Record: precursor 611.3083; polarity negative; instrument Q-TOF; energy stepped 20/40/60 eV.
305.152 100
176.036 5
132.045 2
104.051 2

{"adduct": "[2M-H]-", "neutral_mass": "306.1580", "formula": "C16H22N2O4", "smiles": "COC1CCC(C)N(C(=O)NCc2cccc(C(=O)O)c2)C1"}
